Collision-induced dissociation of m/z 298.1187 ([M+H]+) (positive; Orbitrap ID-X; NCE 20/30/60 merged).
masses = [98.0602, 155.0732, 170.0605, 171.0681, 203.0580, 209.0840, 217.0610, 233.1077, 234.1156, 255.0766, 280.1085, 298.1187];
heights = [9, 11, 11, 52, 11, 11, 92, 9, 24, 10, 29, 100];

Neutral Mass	297.1113
Formula	C16H15N3O3
Groups	ketone, nitro, benzene ring, pyridine
Smiles	c1cc([N+](=O)[O-])ccc1-c1cc(C(=O)C=CN(C)C)ccn1
